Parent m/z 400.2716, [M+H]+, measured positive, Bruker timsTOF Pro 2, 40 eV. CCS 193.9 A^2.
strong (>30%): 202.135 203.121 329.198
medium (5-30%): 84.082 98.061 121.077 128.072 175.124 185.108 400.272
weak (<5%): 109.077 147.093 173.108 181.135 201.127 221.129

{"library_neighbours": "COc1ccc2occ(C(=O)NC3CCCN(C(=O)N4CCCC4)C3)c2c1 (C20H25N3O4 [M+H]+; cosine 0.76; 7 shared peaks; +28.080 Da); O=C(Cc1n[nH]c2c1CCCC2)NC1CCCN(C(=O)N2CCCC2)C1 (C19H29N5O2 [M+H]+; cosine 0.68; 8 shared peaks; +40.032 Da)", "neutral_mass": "399.2634", "formula": "C22H33N5O2", "fragments": "329.198 C18H25N4O2+, 203.121 C12H15N2O+, 202.135 C12H16N3+, 185.108 C12H13N2+, 175.124 C11H15N2+, 121.077 C7H9N2+, 98.061 C5H8NO+, 84.082 C5H10N+", "rdbe": "9", "groups": "amide, urea, pyridine, piperidine, pyrrolidine", "smiles": "Cc1ccc(N2CCC(C(=O)NC3CCCN(C(=O)N4CCCC4)C3)CC2)nc1"}
